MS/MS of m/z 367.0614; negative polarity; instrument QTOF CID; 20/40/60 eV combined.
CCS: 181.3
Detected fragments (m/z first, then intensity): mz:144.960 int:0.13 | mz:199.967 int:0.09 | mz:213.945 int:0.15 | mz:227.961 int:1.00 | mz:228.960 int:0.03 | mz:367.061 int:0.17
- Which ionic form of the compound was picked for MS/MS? [M-H]-
- Formula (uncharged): C17H18Cl2N2O3
- Structure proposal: CC1CCC(NC(=O)CN2C(=O)c3cc(Cl)c(Cl)cc3C2=O)CC1
